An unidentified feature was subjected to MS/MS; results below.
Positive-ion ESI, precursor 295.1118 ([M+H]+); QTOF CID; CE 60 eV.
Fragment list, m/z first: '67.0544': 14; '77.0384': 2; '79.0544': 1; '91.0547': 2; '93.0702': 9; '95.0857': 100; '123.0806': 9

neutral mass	294.1038
formula	C14H18N2O3S
groups	amide; sulfonamide; benzene ring
smiles	NS(=O)(=O)c1cccc(NC(=O)C23CCC(CC2)C3)c1
